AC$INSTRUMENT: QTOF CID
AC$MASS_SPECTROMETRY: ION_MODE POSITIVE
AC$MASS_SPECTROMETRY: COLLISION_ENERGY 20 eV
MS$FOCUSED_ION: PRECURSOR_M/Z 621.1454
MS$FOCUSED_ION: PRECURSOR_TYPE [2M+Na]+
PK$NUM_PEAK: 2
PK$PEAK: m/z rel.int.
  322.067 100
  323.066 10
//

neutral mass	299.0769
formula	C14H12F3NO3
